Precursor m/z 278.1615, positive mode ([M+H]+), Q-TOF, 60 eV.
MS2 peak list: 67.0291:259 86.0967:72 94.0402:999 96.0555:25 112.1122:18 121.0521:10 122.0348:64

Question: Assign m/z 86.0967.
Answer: C5H12N+
Question: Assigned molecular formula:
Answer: C13H19N5O2
Question: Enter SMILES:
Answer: CC(NC(=O)c1nccnc1N)C(=O)N1CCCCC1
